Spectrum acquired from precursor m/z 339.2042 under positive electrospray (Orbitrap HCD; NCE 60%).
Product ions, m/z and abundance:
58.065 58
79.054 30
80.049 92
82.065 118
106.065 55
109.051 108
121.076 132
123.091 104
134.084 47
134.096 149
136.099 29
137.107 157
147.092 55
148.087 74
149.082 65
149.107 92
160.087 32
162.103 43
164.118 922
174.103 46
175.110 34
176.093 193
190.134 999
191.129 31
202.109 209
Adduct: [M+H]+
Formula: C17H22N8
Smiles: Cc1cc(N2CCN(c3nc(C)nc(C)c3C)CC2)n2ncnc2n1
